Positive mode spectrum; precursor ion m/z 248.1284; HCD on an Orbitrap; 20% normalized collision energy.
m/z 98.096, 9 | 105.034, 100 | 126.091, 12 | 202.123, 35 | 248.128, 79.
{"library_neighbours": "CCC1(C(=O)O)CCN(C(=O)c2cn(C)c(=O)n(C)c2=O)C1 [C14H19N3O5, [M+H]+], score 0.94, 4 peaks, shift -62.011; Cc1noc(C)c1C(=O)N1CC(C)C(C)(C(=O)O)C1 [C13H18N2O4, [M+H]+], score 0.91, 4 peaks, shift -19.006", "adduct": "[M+H]+", "neutral_mass": "247.1208", "formula": "C14H17NO3", "name": "1-benzoyl-4-methylpiperidine-4-carboxylic acid", "smiles": "CC1(C(=O)O)CCN(C(=O)c2ccccc2)CC1"}
